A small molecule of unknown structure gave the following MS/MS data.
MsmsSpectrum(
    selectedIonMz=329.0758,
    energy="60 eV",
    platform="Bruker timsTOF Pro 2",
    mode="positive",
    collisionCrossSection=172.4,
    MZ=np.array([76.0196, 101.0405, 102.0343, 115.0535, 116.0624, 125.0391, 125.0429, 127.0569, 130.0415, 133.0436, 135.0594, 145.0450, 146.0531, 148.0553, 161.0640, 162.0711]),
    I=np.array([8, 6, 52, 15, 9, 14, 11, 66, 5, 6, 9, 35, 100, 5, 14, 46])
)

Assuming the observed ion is [M+H-H2O]+, M is 329.0758 + 17.0033 = 346.0791 Da.
Elemental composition C17H15FN2O3S (+1.0 ppm, RDBE 11), picked from 111 formulas within 10 ppm.
Observed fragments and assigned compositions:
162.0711 C10H9FN+, loss of C7H5NO2S
148.0553 C9H7FN+, loss of C8H7NO2S
146.0531 C10H7F+, loss of C7H7N2O2S
145.0450 C10H6F+, loss of C7H8N2O2S
116.0624 C9H8+, loss of C8H6FN2O2S
115.0535 C9H7+, loss of C8H7FN2O2S
102.0343 C7H4N+, loss of C10H10FNO2S
Substructure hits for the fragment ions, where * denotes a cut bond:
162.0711 *C1CC(c2ccc(F)cc2)N(*)C1
102.0343 *c1ccc(C#N)cc1
All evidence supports C17H15FN2O3S with the connectivity N#Cc1ccc(S(=O)(=O)N2CC(O)CC2c2ccc(F)cc2)cc1.
